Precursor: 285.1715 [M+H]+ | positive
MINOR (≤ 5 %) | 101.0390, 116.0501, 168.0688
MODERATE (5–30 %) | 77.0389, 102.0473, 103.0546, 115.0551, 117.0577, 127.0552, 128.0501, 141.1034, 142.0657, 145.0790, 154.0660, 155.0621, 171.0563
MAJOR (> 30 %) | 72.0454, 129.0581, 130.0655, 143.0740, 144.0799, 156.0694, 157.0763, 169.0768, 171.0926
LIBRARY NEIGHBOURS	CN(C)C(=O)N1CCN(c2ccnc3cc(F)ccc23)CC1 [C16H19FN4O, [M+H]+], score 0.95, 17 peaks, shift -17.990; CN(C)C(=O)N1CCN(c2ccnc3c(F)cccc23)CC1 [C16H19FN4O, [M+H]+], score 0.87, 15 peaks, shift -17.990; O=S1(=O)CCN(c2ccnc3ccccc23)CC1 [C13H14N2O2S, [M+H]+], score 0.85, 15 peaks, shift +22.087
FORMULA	C16H20N4O
FRAGMENTS	169.0768 C11H9N2+; 157.0763 C10H9N2+; 156.0694 C10H8N2+; 129.0581 C9H7N+; 72.0454 C3H6NO+
GROUPS	urea, benzene ring, pyridine, piperazine
SMILES	CN(C)C(=O)N1CCN(c2ccnc3ccccc23)CC1
NAME	N,N-dimethyl-4-(quinolin-4-yl)piperazine-1-carboxamide
INSTRUMENT	Bruker timsTOF Pro 2
COLLISION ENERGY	60 eV
CCS	166.8
